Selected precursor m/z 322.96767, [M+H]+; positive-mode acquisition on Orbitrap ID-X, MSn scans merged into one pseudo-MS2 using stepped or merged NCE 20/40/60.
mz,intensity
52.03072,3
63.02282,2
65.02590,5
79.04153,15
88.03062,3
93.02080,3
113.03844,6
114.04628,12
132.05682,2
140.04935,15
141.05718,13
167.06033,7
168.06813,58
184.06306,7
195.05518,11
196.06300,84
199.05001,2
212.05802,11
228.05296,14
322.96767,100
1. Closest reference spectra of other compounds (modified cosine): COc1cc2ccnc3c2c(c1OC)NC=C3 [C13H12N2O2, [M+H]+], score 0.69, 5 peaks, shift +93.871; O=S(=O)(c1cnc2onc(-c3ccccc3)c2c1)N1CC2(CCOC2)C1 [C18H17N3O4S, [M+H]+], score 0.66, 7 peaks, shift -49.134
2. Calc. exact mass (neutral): 321.9603
3. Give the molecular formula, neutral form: C12H7IN2O
4. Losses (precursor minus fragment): I (an iodine radical) to 196.06300; HI (hydrogen iodide) to 195.05518
5. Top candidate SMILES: Ic1ccc(-c2nc3ncccc3o2)cc1
